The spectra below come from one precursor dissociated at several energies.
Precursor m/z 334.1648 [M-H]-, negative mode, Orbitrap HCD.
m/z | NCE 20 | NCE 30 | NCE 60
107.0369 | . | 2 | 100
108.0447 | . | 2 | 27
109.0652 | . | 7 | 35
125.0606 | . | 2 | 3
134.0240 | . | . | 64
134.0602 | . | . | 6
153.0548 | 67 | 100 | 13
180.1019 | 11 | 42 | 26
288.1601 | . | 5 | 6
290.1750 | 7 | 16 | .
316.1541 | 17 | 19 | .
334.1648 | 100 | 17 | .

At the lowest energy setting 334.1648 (C18H24NO5-) is the base peak; at the highest, 107.0369 (C6H5NO-) is.
- Give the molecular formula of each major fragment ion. 316.1541 C18H22NO4-, 290.1750 C17H24NO3-, 180.1019 C10H14NO2-, 153.0548 C8H9O3-, 134.0240 C7H4NO2-, 109.0652 C7H9O-, 108.0447 C6H6NO-, 107.0369 C6H5NO-
- What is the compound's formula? C18H25NO5
- Inferred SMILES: CCOCCOc1cccc(NC(=O)C2CCCCC2C(=O)O)c1
